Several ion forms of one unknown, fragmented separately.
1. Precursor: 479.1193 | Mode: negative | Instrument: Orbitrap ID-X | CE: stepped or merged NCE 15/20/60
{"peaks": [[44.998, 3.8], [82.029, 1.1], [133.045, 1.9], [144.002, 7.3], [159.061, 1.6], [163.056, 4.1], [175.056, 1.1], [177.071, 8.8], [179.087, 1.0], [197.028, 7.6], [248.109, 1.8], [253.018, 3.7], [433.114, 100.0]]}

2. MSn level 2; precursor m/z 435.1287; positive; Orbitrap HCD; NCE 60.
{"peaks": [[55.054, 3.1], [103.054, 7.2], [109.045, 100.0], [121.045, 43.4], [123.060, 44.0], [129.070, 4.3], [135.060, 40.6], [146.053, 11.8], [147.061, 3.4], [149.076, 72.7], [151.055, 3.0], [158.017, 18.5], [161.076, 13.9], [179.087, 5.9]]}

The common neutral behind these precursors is 434.1211 from 479.1193 as [M+HCOO]-; 434.1214 from 435.1287 as [M+H]+.
Q: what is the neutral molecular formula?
C22H21ClF2N2O3
Assigned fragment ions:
from the [M+H]+ precursor, 149.076 C10H10F+; 135.060 C9H8F+; 123.060 C8H8F+; 121.045 C8H6F+; 109.045 C7H6F+
Identify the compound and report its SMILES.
O=C1C(NC(=O)C2(c3ccc(F)cc3)CCOCC2)CCN1c1ccc(Cl)c(F)c1
